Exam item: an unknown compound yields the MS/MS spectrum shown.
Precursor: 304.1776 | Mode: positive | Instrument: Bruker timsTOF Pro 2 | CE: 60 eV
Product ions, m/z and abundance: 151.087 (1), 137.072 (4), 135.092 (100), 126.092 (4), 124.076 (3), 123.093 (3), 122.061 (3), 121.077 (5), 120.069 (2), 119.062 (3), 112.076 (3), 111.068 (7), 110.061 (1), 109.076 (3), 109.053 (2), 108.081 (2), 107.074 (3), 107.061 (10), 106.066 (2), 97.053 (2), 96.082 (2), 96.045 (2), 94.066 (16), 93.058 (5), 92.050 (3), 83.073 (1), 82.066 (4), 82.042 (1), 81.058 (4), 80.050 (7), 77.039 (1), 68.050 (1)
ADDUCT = [M+H]+
FORMULA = C15H21N5O2
RDBE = 8
SMILES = c1(CN2CC(OC)C(c3cn(C)nn3)C2)ncc(C2CC2)o1
